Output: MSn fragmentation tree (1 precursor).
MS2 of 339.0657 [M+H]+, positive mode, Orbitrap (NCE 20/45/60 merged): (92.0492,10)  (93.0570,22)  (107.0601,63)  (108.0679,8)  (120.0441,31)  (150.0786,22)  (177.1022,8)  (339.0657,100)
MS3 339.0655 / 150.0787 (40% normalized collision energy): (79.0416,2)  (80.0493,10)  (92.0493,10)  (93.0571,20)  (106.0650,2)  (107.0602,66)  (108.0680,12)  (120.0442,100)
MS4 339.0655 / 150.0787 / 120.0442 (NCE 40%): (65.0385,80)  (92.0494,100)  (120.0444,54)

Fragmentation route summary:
C16H17Cl2N2O2+, minus C8H7Cl2O gives C8H10N2O+, minus CH4N gives C7H6NO+
FORMULA: C16H16Cl2N2O2
SMILES: O=C(CCCOc1ccc(Cl)cc1Cl)NCc1ccncc1
NAME: 4-(2,4-dichlorophenoxy)-N-(pyridin-4-ylmethyl)butanamide
